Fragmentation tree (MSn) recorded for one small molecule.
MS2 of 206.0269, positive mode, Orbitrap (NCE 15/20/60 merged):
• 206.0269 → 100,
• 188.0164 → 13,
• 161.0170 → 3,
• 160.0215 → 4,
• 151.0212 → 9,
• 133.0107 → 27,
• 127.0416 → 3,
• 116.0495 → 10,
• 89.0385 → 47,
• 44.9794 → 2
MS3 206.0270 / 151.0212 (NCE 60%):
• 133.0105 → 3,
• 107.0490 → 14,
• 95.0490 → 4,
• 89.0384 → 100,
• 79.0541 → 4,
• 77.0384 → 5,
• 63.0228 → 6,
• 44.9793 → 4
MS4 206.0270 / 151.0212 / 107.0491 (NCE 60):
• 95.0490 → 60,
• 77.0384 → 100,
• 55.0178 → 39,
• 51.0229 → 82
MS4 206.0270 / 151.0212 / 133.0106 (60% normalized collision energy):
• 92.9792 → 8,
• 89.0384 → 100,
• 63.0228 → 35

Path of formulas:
C10H8NO2S+, minus C2HNO gives C8H7OS+, minus CS gives C7H7O+
C10H8NO2S+, minus C2HNO gives C8H7OS+, minus H2O gives C8H5S+
ADDUCT	[M+H]+
FORMULA	C10H7NO2S
SMILES	O=C(O)c1ncsc1-c1ccccc1
